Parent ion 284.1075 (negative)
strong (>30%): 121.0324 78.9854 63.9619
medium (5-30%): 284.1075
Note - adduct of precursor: [M-H]-. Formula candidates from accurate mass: C12H19N3O3S (+0.2 ppm), C13H12FN7 (+3.3 ppm), C9H20FN3O4S (-3.8 ppm); 14 CHNOPSFCl formulas within 5 ppm. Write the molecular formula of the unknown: C12H19N3O3S. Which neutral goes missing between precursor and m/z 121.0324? C8H9N3O. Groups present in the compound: amide, sulfone, pyrazole. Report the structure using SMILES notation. CC(C)S(=O)(=O)CC(=O)Nc1c2c(nn1C)CCC2. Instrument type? Orbitrap ID-X. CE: merged NCE 20/30/60.
